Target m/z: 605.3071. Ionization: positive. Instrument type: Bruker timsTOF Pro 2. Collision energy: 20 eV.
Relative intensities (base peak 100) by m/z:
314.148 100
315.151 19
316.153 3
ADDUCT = [2M+Na]+
FORMULA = C15H21N3O3
